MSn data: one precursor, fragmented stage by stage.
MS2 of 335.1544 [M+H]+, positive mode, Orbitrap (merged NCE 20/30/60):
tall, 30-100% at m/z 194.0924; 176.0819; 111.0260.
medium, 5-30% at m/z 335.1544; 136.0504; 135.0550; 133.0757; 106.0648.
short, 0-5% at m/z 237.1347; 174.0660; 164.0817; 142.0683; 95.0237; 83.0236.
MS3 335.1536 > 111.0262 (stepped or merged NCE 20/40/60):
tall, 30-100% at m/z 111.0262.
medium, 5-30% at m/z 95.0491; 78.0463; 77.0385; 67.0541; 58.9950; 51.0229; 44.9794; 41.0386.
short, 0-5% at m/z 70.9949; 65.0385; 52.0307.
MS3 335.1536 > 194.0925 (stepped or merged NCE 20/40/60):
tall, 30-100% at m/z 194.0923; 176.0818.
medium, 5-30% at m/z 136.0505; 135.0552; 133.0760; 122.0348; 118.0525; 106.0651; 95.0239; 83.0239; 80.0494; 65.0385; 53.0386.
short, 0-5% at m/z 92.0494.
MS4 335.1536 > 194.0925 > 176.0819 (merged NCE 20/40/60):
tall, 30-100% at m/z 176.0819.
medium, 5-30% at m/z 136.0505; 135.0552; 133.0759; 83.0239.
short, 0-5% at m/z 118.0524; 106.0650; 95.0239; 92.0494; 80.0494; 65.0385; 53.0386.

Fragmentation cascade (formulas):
C16H23N4O2S+ -(C10H16N4O2)-> C6H7S+
C16H23N4O2S+ -(C7H11NS)-> C9H12N3O2+ -(H2O)-> C9H10N3O+
Predicted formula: C16H22N4O2S. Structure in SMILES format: Cc1ccc(CN(C)C(=O)Nc2cc(C3CCCO3)nn2C)s1. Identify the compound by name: 3-methyl-1-[1-methyl-3-(oxolan-2-yl)-1H-pyrazol-5-yl]-3-[(5-methylthiophen-2-yl)methyl]urea.
